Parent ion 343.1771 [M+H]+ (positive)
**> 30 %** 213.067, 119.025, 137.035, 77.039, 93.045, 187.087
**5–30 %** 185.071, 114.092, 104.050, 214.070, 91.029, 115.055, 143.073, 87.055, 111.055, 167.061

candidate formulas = C17H30Cl2F2 (+1.6 ppm), C18H22N4O3 (+1.8 ppm), C14H27FO8 (+2.4 ppm), C15H29ClF2N2S (-2.9 ppm), C13H28F2N4S2 (-7.4 ppm); 48 CHNOPSFCl formulas within 10 ppm
formula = C18H22N4O3
precursor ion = C18H23N4O3+
fragments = 213.067 C12H9N2O2+; 137.035 C6H5N2O2+; 119.025 C6H3N2O+
groups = amide, urea, benzene ring, pyridine
smiles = N(CCNC(=O)C(C)C)C(=O)Nc1ccnc(Oc2ccccc2)c1
instrument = Bruker timsTOF Pro 2
collision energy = 60 eV
ccs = 185.1
